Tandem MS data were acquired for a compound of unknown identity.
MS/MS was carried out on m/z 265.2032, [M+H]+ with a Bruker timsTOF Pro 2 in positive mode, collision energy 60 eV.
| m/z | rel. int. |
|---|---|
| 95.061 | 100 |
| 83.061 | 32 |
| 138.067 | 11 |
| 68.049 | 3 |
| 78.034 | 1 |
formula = C14H24N4O
smiles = Cc1n[nH]cc1CNC(=O)NCC1CCC(C)CC1
